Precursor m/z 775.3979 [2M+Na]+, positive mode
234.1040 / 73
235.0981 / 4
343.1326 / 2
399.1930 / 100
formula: C18H28N6OS
smiles: CCc1nc(CN2CCN(C(=O)Nc3cnn(C(C)(C)C)c3)CC2)cs1
instrument: Bruker timsTOF Pro 2
collision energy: 60 eV
ccs: 275.1
